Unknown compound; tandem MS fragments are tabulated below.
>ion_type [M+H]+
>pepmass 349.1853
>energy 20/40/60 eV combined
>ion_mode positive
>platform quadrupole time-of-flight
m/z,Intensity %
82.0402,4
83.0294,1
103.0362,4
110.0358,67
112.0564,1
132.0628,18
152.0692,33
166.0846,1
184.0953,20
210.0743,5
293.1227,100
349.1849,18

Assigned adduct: [M+H]+. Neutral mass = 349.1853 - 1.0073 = 348.1780 Da.
Formula: C15H23F3N4O2, +2.0 ppm, RDBE 5 (one of 44 candidates at 10 ppm).
Taking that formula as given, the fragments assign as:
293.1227 C11H16F3N4O2+, loss of butene (C4H8)
210.0743 C8H11F3NO2+, loss of C7H13N3
184.0953 C7H13F3NO+, loss of C8H11N3O
152.0692 C6H9F3N+, loss of C9H15N3O2
132.0628 C6H8F2N+, loss of C9H16FN3O2
103.0362 C5H5F2+, loss of C10H19FN4O2
82.0402 C3H4N3+, loss of C12H20F3NO2
Putative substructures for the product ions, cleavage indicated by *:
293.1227 *n1cc(NC(=O)N2CCC(OC)(C(F)(F)F)CC2)cn1
210.0743 *C(=O)N1CCC(OC)(C(F)(F)F)CC1
184.0953 *N1CCC(OC)(C(F)(F)F)CC1
152.0692 *N1CCC(*)(C(F)(F)F)CC1
Candidate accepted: C1CC(OC)(C(F)(F)F)CCN1C(=O)Nc1cnn(C(C)(C)C)c1, C15H23F3N4O2.
